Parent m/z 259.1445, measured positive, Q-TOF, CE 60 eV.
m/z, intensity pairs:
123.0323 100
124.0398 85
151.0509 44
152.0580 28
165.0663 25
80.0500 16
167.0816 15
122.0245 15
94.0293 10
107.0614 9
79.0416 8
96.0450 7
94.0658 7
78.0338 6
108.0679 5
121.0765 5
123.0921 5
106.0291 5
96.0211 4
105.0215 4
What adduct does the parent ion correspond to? [M+H]+. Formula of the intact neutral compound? C15H18N2O2. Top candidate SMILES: C#CCC(OC(=O)c1ccnc(N(C)C)c1)C1CC1.
